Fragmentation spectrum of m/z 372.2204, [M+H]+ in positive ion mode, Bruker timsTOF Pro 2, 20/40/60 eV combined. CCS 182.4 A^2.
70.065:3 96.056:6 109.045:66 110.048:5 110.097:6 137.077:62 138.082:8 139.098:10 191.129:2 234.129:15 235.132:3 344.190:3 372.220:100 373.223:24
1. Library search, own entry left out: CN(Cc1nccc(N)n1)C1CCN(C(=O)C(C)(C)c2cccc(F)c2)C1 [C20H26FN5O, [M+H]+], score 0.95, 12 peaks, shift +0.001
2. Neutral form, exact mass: 371.2121
3. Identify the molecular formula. C20H26FN5O
4. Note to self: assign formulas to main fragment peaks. 344.190 C18H23FN5O+, 234.129 C14H17FNO+, 139.098 C6H11N4+, 137.077 C9H10F+, 110.097 C7H12N+, 109.045 C7H6F+, 96.056 C4H6N3+
5. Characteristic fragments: 109.045 = fluorobenzyl; 70.065 = pyrrolinium (proline/pyrrolidine immonium)
6. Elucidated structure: CN(Cc1nccc(N)n1)C1CCN(C(=O)C(C)(C)c2ccccc2F)C1
